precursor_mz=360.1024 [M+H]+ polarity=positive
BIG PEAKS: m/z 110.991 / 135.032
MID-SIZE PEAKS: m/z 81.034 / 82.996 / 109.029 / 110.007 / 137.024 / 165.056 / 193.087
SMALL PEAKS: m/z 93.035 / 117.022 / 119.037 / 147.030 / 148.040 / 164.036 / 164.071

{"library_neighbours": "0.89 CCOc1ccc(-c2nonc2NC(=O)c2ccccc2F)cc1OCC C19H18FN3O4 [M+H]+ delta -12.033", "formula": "C17H17N3O4S", "groups": "amide, benzene ring, thiophene", "smiles": "CCOc1ccc(-c2nonc2NC(=O)c2cccs2)cc1OCC", "name": "N-[4-(3,4-diethoxyphenyl)-1,2,5-oxadiazol-3-yl]thiophene-2-carboxamide", "instrument": "Bruker timsTOF Pro 2", "collision_energy": "60 eV", "ccs": "185.8"}
